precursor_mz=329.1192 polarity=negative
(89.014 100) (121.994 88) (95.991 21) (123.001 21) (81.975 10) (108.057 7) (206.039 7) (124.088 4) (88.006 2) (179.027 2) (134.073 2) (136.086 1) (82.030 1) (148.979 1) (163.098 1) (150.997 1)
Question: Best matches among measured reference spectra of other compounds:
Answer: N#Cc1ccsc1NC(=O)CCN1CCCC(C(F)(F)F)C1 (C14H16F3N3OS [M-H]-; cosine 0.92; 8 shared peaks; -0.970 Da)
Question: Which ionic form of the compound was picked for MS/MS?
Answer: [M-H]-
Question: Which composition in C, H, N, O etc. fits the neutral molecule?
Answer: C15H18N6OS
Question: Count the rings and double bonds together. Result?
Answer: 10
Question: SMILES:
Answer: CC(C)c1nnc2n1CCN(CC(=O)Nc1sccc1C#N)C2
Question: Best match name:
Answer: N-(3-cyanothiophen-2-yl)-2-[3-(propan-2-yl)-5H,6H,7H,8H-[1,2,4]triazolo[4,3-a]pyrazin-7-yl]acetamide
Question: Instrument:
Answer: Bruker timsTOF Pro 2
Question: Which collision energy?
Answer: 60 eV
Question: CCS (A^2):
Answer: 181.5
